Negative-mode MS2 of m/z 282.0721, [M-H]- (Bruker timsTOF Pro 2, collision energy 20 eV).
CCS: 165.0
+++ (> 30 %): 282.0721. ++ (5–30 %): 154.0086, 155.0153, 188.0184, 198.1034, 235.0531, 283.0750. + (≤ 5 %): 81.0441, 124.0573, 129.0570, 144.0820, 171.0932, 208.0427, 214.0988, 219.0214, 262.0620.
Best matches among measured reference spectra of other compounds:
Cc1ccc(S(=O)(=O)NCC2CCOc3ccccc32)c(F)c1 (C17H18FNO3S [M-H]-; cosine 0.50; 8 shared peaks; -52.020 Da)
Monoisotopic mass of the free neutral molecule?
283.0791
Which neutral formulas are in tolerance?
C12H14FN3O2S (+1.1 ppm), C9H15F2N3O3S (-3.0 ppm), C11H13N3O6 (-3.7 ppm), C9H12F3N3O4 (+4.9 ppm), C14H15ClFNO2 (+6.5 ppm); 32 CHNOPSFCl formulas within 10 ppm
Deduce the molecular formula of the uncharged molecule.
C12H14FN3O2S
Exercise: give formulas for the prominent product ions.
262.0620 C12H12N3O2S-; 235.0531 C11H11N2O2S-; 188.0184 C7H7FNO2S-; 154.0086 C5H4N3OS-
Proposed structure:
Cc1ccc(S(=O)(=O)NCc2cnn(C)c2)c(F)c1
